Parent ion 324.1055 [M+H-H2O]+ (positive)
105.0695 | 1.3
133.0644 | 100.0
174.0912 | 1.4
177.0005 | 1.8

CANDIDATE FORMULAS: C17H13F2N5O (-0.1 ppm), C10H21FN5O3PS (+0.3 ppm), C19H19NO3S (+0.7 ppm), C11H20F5NO3S (+1.1 ppm), C16H17F2NO5 (+3.8 ppm); 34 CHNOPSFCl formulas within 5 ppm
FORMULA: C19H19NO3S
FRAGMENTS: 133.0644 C9H9O+
SMILES: Cc1ccc(C(=O)NCC(O)c2cc(-c3ccco3)cs2)c(C)c1
INSTRUMENT: Orbitrap ID-X
COLLISION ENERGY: NCE 30%
